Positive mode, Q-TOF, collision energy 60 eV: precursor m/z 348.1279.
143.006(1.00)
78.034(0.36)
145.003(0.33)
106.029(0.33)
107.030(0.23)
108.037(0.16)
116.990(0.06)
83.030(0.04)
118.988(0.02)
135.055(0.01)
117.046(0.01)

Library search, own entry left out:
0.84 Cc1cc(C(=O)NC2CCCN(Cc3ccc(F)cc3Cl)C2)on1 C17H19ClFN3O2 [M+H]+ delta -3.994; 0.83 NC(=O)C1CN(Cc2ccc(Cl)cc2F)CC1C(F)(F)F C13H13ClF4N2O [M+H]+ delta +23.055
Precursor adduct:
[M+H]+
Chemical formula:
C18H19ClFN3O
What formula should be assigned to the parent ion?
C18H20ClFN3O+
Can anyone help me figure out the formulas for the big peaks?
143.006 C7H5ClF+; 108.037 C7H5F+; 107.030 C7H4F+; 106.029 C6H4NO+; 78.034 C5H4N+
Identify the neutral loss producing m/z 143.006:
C11H15N3O
Deduced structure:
O=C(c1ccncc1)N1CCC(NCc2ccc(Cl)c(F)c2)CC1
